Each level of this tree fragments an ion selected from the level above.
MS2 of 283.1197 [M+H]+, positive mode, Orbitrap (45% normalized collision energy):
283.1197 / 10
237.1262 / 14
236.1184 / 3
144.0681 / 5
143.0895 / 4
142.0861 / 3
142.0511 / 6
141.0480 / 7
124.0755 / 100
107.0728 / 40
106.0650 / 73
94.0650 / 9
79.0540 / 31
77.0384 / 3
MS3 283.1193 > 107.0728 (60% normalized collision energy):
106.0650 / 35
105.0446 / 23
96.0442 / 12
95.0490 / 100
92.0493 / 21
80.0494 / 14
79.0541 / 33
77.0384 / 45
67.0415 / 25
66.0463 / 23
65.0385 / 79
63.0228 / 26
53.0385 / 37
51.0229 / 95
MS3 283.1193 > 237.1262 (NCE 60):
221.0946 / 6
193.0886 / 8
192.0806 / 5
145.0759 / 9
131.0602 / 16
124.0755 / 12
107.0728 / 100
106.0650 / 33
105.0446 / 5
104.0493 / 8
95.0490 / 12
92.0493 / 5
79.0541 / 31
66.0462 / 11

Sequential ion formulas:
C15H15N4O2+ -(C8H6N3O2)-> C7H9N+
C15H15N4O2+ -(NO2)-> C15H15N3+
1. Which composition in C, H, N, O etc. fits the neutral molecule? C15H14N4O2
2. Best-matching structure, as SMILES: Cc1cccc(Cn2nc(C)c3c([N+](=O)[O-])cccc32)n1
